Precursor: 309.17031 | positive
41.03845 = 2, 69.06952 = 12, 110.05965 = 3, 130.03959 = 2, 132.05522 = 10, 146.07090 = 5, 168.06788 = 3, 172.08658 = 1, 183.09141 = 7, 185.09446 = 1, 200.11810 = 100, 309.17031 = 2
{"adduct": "[M+H]+", "neutral_mass": "308.1637", "candidate_formulas": "C18H20N4O (-2.2 ppm), C11H17FN10 (+2.8 ppm), C10H22ClFN8 (-3.1 ppm); 13 CHNOPSFCl formulas within 5 ppm", "formula": "C18H20N4O", "smiles": "Cc1cnccc1OCC1CCN(c2cccnc2C#N)CC1", "instrument": "Orbitrap ID-X", "collision_energy": "stepped or merged NCE 15/20/60"}
